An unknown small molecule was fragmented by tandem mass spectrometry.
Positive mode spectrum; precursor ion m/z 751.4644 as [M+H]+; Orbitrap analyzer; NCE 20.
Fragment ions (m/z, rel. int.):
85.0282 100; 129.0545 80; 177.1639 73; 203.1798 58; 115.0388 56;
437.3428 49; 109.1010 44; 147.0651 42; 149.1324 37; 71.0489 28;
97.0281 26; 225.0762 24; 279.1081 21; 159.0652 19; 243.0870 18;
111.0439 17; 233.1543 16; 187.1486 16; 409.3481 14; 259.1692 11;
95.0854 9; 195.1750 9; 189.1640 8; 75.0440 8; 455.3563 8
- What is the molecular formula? C41H66O12
- From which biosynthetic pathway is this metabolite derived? Terpenoids / Triterpenoids
- Top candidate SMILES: C=C(C)C1CCC2(C(=O)O)CCC3(C)C(CCC4C5(C)CCC(OC6OCC(O)C(O)C6OC6OC(C)C(O)C(O)C6O)C(C)(CO)C5CCC43C)C12
- Name: Pulchinenoside A
- Producing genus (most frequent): Pulsatilla
